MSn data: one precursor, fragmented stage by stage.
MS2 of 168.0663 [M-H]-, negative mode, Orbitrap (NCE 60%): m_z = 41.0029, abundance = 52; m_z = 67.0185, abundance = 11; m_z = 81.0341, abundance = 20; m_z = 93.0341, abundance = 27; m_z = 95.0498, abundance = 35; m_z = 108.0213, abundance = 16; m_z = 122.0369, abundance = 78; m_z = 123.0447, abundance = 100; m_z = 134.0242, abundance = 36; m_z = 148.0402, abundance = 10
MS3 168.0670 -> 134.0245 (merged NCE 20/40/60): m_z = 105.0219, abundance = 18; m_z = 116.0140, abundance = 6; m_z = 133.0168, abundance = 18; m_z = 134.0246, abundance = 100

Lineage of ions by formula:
C8H10NO3- -(CH6O)-> C7H4NO2-
Q: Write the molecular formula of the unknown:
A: C8H11NO3
Q: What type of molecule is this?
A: Benzenoids > Phenols > Benzenediols
Q: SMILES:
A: NCC(O)c1ccc(O)c(O)c1
Q: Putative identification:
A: norepinephrine
